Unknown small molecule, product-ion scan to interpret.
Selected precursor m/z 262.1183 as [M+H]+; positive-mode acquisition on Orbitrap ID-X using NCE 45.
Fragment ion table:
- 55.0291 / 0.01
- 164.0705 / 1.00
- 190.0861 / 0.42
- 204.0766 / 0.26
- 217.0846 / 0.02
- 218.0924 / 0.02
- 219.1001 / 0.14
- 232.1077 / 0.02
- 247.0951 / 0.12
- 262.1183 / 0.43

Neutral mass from [M+H]+: 262.1183 - 1.0073 = 261.1110 Da.
8 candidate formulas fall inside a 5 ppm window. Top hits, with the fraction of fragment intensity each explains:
C11H17F2N3S -0.4 ppm, 7%
C13H15N3O3 -1.2 ppm, 100%
C8H16ClN7O +2.1 ppm, 22%
C7H16N7O2P +2.7 ppm, 93%
C8H15F4N3O2 +3.8 ppm, 22%
Note: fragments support C13H15N3O3 best. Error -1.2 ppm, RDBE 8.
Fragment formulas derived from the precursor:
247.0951 C12H13N3O3+, loss of a methyl radical (CH3)
219.1001 C11H13N3O2+, loss of C2H3O
204.0766 C10H10N3O2+, loss of C3H6O
We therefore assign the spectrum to COc1cc(OC)cc(-c2nnc3n2CCOC3)c1, a compound of formula C13H15N3O3.
